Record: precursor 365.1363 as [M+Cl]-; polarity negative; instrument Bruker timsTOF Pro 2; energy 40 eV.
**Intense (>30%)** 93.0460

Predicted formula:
C15H21F3N4O
Fragment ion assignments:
93.0460 C5H5N2-
Substructures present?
tertiary amine, urea, pyridine, piperidine, trifluoromethyl
Give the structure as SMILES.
O=C(NCCC1CCN(CC(F)(F)F)CC1)Nc1cccnc1
